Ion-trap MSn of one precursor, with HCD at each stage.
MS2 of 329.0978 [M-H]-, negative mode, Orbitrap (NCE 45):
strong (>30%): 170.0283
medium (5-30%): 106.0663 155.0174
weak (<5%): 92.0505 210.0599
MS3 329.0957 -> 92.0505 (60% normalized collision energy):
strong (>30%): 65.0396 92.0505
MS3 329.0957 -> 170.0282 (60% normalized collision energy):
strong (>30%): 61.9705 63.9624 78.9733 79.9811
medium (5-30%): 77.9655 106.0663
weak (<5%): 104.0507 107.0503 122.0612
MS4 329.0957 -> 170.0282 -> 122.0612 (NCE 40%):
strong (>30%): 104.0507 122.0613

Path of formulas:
C17H17N2O3S- -(C11H11NO3S)-> C6H6N-
C17H17N2O3S- -(C10H9NO)-> C7H8NO2S- -(OS)-> C7H8NO-
Formula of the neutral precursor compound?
C17H18N2O3S
SMILES:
Cc1ccc(S(=O)(=O)NC2CC(=O)N(c3ccccc3)C2)cc1
